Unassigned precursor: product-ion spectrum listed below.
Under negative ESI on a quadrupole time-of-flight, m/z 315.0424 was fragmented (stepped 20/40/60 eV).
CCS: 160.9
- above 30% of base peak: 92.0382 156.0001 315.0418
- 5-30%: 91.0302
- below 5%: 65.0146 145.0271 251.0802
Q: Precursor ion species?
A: [M-H]-
Q: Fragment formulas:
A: 156.0001 C5H4N2O2S-, 92.0382 C5H4N2-, 91.0302 C5H3N2-
Q: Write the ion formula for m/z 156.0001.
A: C5H4N2O2S-
Q: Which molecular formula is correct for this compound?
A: C13H11F3N2O2S
Q: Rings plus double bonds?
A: 8
Q: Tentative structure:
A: O=S(=O)(Cc1ccccc1C(F)(F)F)Nc1ccncc1
